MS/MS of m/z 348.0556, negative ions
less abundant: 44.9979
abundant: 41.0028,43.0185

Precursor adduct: [M+HCOO]-
Which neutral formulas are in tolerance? C8H19ClN3O3PS (+0.2 ppm), C12H14FNO5S (-0.9 ppm), C17H15Cl2N (-2.5 ppm), C8H8ClF2N9 (+4.9 ppm); 23 CHNOPSFCl formulas within 5 ppm
What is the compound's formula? C12H14FNO5S
2D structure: Cc1cccc(S(=O)(=O)N2CCOC(C(=O)O)C2)c1F
Instrument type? Orbitrap ID-X
Collision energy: 60% (normalized)
